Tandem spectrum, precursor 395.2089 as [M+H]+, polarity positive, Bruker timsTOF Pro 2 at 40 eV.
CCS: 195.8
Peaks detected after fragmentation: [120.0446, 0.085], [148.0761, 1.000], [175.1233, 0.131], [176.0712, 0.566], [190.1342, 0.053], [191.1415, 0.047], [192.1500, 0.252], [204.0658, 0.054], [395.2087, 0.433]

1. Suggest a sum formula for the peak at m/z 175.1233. C11H15N2+
2. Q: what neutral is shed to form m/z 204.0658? C11H17N3
3. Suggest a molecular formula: C22H26N4O3
4. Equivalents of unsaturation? 12
5. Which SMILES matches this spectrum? CC1Oc2ccccc2N(CC(=O)NCc2ccnc(N3CCCCC3)c2)C1=O
6. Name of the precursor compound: 2-(2-methyl-3-oxo-3,4-dihydro-2H-1,4-benzoxazin-4-yl)-N-{[2-(piperidin-1-yl)pyridin-4-yl]methyl}acetamide
